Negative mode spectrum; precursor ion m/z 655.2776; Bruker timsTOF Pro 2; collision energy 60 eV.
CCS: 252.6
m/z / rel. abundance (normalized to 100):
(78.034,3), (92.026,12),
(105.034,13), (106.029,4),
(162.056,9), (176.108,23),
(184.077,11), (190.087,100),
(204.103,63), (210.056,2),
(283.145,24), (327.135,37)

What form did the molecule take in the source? [2M-H]-. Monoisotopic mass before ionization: 328.1423. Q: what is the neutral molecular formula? C18H20N2O4. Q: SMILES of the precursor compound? CCCC(NC(=O)c1cccc(OCc2cccnc2)c1)C(=O)O.
